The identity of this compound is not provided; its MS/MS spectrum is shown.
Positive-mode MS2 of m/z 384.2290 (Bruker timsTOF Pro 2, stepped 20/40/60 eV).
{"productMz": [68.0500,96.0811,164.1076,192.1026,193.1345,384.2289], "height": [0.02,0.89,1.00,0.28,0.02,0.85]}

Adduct [M+H]+ -> M = 384.2290 - 1.0073 = 383.2217 Da
Entry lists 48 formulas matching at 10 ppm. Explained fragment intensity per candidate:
C15H29N9OS +0.4 ppm, 100%
C19H30FN3O4 -0.8 ppm, 100%
C22H29N3O3 +2.2 ppm, 100%
C17H30ClN7O +4.4 ppm, 100%
Tie-break: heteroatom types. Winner C22H29N3O3 (+2.2 ppm, RDBE 10); runner-up C15H29N9OS needs more element kinds.
Key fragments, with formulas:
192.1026 C11H14NO2+, loss of C11H16N2O
164.1076 C10H14NO+, loss of C12H16N2O2
96.0811 C6H10N+, loss of C16H20N2O3
Suggested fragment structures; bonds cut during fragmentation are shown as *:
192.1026 *C(=O)C1C2CCC(C2)N1C(=O)C1CC1
164.1076 *C1C2CCC(C2)N1C(=O)C1CC1
96.0811 *C1C2CCC(C2)N1*
The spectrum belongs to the C22H29N3O3 compound COc1ccccc1N1CCN(C(=O)C2C3CCC(C3)N2C(=O)C2CC2)CC1.
